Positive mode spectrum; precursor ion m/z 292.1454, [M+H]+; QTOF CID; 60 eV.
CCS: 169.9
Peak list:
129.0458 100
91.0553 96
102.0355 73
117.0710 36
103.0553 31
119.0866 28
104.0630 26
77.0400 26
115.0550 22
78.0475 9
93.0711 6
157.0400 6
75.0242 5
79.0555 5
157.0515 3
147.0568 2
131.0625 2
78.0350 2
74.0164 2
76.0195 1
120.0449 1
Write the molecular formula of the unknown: C18H17N3O. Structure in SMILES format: Cc1ccc(CCNC(=O)c2ccc3nccnc3c2)cc1.
